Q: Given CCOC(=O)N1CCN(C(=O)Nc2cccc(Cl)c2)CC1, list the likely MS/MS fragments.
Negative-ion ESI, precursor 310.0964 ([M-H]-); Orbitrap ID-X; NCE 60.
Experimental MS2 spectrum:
strong (>30%): 95.0608 41.9980
medium (5-30%): 111.0557
weak (<5%): 126.0109
